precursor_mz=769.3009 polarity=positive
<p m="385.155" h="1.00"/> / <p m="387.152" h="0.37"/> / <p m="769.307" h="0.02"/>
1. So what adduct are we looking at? [2M+H]+
2. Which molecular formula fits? C19H21ClN6O
3. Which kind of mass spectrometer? Bruker timsTOF Pro 2
4. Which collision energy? 20 eV
5. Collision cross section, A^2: 263.7
